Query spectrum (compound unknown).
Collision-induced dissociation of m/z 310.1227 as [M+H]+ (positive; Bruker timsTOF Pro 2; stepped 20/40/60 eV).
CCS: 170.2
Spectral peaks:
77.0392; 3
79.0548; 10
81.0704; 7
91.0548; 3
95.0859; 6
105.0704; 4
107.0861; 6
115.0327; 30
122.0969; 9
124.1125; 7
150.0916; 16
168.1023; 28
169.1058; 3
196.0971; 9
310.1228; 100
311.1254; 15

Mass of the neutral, [M+H]+ basis: 310.1227 - 1.0073 = 309.1154 Da
Entry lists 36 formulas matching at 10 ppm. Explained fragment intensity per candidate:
C11H20FN3O4S -1.4 ppm, 90%
C14H19N3O3S +2.3 ppm, 88%
C8H20N7O2PS +5.6 ppm, 73%
C11H17F2N3O5 +5.8 ppm, 69%
C9H17F2N7OS -9.4 ppm, 72%
Result: C14H19N3O3S (+2.3 ppm, RDBE 7). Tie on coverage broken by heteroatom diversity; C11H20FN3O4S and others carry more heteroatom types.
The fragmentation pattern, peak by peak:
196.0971 C10H14NO3+, loss of C4H6N2S
168.1023 C9H14NO2+, loss of C5H6N2OS
150.0916 C9H12NO+, loss of C5H8N2O2S
124.1125 C8H14N+, loss of C6H6N2O3S
122.0969 C8H12N+, loss of C6H8N2O3S
115.0327 C4H7N2S+, loss of C10H13NO3
79.0548 C6H7+, loss of C8H13N3O3S
Structural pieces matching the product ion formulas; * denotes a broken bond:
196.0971 *C(=O)N1C(C(=O)O)CC2CCCCC21
168.1023 *N1C(C(=O)O)CC2CCCCC21
124.1125 *C1CC2CCCCC2N1*
122.0969 *C1CC2CCCCC2N1*
Structure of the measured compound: 1-(4-ethyl-1,2,3-thiadiazole-5-carbonyl)-octahydro-1H-indole-2-carboxylic acid, C14H19N3O3S, CCc1nnsc1C(=O)N1C(C(=O)O)CC2CCCCC21.
